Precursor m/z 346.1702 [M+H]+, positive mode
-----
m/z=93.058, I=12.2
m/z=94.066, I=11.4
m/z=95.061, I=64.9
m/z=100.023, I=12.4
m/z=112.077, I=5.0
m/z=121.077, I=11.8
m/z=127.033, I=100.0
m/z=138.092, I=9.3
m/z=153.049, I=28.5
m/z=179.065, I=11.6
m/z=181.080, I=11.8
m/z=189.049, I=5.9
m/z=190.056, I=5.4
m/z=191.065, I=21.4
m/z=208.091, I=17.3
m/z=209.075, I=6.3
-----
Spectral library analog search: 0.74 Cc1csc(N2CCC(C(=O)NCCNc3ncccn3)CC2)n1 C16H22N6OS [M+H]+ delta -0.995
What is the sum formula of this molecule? C17H23N5OS
Identify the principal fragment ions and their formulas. 208.091 C10H14N3S+, 191.065 C10H11N2S+, 153.049 C7H9N2S+, 127.033 C5H7N2S+, 95.061 C5H7N2+
What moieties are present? amide; pyridine; piperidine; thiazole
Tentative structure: Cc1csc(N2CCC(C(=O)NCCNc3ccncc3)CC2)n1
Instrument: Bruker timsTOF Pro 2
Which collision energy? 60 eV
CCS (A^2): 177.6
